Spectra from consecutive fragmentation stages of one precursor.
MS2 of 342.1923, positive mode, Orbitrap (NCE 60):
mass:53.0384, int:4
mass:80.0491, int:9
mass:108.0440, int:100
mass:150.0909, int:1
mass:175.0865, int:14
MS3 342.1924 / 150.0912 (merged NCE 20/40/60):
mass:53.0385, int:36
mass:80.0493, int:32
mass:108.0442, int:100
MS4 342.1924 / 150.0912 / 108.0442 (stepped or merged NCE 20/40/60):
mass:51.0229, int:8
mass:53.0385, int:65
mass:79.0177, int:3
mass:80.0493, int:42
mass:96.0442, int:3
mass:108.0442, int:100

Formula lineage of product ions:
C18H24N5O2+, minus C9H12N4O gives C9H12NO+, minus C3H6 gives C6H6NO+
Adduct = [M+H]+
Formula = C18H23N5O2
Smiles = CCCOc1ccc(CN2CCN(C(=O)c3cnccn3)CC2)cn1
Name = 2-{4-[(6-PROPOXYPYRIDIN-3-YL)METHYL]PIPERAZINE-1-CARBONYL}PYRAZINE
